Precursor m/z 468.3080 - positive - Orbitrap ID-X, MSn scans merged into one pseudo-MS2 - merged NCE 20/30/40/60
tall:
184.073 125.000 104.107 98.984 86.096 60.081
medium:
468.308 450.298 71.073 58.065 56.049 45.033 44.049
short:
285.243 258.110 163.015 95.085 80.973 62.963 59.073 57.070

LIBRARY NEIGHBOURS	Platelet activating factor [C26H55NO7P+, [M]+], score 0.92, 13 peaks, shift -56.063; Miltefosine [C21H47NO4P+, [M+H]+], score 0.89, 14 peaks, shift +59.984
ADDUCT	[M]+
FORMULA	C22H47NO7P+
CLASS	Glycerophospholipids
NP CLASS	Fatty acids; Glycerophospholipids; Glycerophosphocholines
SMILES	CCCCCCCCCCCCCC(=O)OCC(O)COP(=O)(O)OCC[N+](C)(C)C
NAME	1-Myristoyl-sn-glycero-3-phosphocholine
REPORTED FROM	Homo sapiens
